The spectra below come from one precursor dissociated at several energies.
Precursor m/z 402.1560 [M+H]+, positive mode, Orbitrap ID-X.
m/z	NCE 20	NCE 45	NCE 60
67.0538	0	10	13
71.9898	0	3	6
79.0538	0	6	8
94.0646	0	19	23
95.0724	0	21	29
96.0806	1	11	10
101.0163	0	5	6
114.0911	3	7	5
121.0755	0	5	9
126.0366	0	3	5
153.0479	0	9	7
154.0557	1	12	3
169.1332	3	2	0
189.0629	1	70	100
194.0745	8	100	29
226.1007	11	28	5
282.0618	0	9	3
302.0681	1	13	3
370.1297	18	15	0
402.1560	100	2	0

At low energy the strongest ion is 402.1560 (C17H23F3N5OS+), but at high energy 189.0629 (C8H8F3N2+) outgrows it.
Q: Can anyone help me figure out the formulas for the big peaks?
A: 370.1297 C16H19F3N5S+; 226.1007 C10H16N3OS+; 194.0745 C9H12N3S+; 189.0629 C8H8F3N2+; 96.0806 C6H10N+; 94.0646 C6H8N+; 67.0538 C5H7+
Q: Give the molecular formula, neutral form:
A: C17H22F3N5OS
Q: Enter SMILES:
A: COCc1nsc(N2CCC(CN(C)c3cc(C(F)(F)F)ccn3)CC2)n1
